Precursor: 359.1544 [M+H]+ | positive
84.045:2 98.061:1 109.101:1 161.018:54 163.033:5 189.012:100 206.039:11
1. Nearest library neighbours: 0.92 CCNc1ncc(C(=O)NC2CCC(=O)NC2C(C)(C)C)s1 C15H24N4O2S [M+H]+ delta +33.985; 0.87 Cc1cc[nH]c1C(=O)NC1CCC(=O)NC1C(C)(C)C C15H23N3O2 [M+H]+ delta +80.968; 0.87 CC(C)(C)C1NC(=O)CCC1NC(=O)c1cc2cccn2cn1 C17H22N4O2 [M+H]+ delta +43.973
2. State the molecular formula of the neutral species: C18H22N4O2S
3. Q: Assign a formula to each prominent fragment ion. 206.039 C9H8N3OS+; 189.012 C9H5N2OS+; 163.033 C8H7N2S+; 161.018 C8H5N2S+
4. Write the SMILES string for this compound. CC(C)(C)C1NC(=O)CCC1NC(=O)c1cnc(-c2ccccn2)s1
5. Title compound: N-[(2S,3R)-2-tert-butyl-6-oxopiperidin-3-yl]-2-(pyridin-2-yl)-1,3-thiazole-5-carboxamide
6. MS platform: Bruker timsTOF Pro 2
7. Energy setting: 40 eV
8. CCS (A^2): 195.6
